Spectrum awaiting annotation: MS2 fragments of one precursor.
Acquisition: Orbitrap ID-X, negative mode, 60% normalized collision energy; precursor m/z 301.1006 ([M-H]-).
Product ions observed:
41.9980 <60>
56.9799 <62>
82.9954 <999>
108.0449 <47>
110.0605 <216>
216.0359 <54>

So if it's [M-H]-, the molecule itself is 301.1006 + 1.0073 = 302.1079 Da.
Searched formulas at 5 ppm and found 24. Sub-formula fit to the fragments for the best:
C9H15FN8OS +1.7 ppm, 100%
C16H18N2O2S -3.4 ppm, 100%
C7H20FN6O2PS -3.8 ppm, 100%
C9H23N2O5PS +4.5 ppm, 97%
Coverage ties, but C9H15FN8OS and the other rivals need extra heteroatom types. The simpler C16H18N2O2S is right (-3.4 ppm; RDBE 9).
Key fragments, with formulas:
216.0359 C11H8N2OS-, loss of C5H9O
110.0605 C6H8NO-, loss of C10H9NOS
82.9954 C4H3S-, loss of C12H14N2O2
41.9980 CNO-, loss of C15H17NOS; cyanate
Pieces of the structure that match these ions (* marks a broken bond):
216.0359 *C(NC(=O)c1ccsc1)c1cccnc1
110.0605 *NC(*)C1CCOCC1
82.9954 *c1ccsc1
Candidate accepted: O=C(NC(c1cccnc1)C1CCOCC1)c1ccsc1, C16H18N2O2S.
